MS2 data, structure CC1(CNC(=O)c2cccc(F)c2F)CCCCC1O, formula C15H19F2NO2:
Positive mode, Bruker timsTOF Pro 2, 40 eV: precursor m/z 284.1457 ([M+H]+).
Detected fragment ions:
141.015  100% (C7H3F2O+); 109.101  19% (C8H13+); 158.042  12% (C7H6F2NO+); 67.054  8% (C5H7+); 113.020  6% (C6H3F2+); 81.070  4% (C6H9+)
CCS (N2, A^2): 160.9
